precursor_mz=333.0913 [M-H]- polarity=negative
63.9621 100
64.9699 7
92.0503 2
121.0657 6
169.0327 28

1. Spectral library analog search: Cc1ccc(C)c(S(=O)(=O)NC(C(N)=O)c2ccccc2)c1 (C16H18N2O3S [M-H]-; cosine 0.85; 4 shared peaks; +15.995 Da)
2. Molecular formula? C16H18N2O4S
3. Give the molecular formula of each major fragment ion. 169.0327 C8H9O2S-; 64.9699 HO2S-; 63.9621 O2S-
4. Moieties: carboxylic acid; sulfonamide; benzene ring; pyridine
5. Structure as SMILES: CCc1ccccc1S(=O)(=O)N(CC(=O)O)Cc1cccnc1
6. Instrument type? Orbitrap ID-X
7. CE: NCE 60%
